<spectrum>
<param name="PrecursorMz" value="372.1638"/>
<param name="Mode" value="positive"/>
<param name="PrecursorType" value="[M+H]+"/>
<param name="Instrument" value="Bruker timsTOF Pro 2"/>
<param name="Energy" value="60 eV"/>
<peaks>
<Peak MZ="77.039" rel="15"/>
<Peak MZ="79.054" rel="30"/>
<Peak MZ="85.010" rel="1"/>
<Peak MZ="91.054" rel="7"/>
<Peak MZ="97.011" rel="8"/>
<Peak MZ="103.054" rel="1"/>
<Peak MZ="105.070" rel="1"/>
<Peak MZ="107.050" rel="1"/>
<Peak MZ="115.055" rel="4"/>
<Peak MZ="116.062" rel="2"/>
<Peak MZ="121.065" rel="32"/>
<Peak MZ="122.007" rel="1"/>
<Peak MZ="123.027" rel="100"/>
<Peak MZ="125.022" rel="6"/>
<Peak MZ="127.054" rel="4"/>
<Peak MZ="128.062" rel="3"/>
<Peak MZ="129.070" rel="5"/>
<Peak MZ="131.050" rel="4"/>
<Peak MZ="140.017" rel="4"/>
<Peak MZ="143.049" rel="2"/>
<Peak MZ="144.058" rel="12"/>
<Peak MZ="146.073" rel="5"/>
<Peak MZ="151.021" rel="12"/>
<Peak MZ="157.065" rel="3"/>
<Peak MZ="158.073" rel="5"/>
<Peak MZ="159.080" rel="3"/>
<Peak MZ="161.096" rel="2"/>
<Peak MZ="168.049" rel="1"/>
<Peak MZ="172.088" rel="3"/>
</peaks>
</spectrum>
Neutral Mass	371.1555
Formula	C21H25NO3S
Smiles	COc1ccc(C2(CNC(=O)c3sccc3C3CC3)CCOCC2)cc1
